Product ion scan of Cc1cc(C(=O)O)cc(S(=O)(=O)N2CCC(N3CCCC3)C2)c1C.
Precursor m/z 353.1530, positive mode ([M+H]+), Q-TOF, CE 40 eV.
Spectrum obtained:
m/z;Abund
149.060;1.00
96.081;0.75
353.153;0.40
111.092;0.34
110.097;0.31
124.113;0.23
139.124;0.21
112.099;0.18
109.089;0.13
83.073;0.12
84.081;0.11
98.097;0.09
177.066;0.09
282.080;0.08
121.065;0.08
213.022;0.08
Collision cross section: 181.1
